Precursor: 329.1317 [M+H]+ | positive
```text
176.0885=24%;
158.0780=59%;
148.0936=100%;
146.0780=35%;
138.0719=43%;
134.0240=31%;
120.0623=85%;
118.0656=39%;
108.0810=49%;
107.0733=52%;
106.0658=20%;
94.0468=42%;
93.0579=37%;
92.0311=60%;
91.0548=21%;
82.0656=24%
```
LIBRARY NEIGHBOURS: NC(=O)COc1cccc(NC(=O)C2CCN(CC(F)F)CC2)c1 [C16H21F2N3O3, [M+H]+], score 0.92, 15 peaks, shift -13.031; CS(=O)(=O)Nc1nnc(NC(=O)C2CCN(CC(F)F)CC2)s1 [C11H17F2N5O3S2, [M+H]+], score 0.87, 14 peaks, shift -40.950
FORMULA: C15H18F2N2O4
FRAGMENTS: 148.0936 C7H12F2N+; 120.0623 C5H8F2N+; 92.0311 C3H4F2N+
NAME: 5-[1-(2,2-difluoroethyl)piperidine-4-amido]-2-hydroxybenzoic acid
SMILES: O=C(O)c1cc(NC(=O)C2CCN(CC(F)F)CC2)ccc1O
INSTRUMENT: Bruker timsTOF Pro 2
COLLISION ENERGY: 60 eV
CCS: 178.2
